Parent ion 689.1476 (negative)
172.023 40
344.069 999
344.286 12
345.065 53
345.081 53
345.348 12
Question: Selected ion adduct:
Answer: [2M-H]-
Question: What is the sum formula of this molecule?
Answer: C14H14F3N3O2S
Question: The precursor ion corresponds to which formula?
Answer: C28H27F6N6O4S2-
Question: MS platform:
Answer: Bruker timsTOF Pro 2
Question: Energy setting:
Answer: 40 eV
Question: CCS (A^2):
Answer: 244.0
